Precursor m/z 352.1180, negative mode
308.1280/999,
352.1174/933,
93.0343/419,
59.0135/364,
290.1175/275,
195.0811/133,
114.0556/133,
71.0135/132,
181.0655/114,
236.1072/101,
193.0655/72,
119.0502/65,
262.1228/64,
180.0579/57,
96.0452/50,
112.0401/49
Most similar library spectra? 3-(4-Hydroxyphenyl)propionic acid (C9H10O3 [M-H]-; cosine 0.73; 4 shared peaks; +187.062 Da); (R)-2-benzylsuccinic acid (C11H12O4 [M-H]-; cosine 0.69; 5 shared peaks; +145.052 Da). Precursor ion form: [M-H]-. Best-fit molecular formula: C20H19NO5. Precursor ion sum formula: C20H18NO5-. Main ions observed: 308.1280 C19H18NO3-, 290.1175 C19H16NO2-, 195.0811 C14H11O-, 181.0655 C13H9O-, 114.0556 C5H8NO2-, 93.0343 C6H5O-, 71.0135 C3H3O2-, 59.0135 C2H3O2-. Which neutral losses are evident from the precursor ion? CO2 (carbon dioxide) to 308.1280. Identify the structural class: Benzopyrans / 1-benzopyrans. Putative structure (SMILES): NC(CC1c2ccccc2Oc2ccccc21)(C(=O)O)C1CC1C(=O)O. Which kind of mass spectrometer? Orbitrap ID-X. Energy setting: stepped or merged NCE 20/30/60.
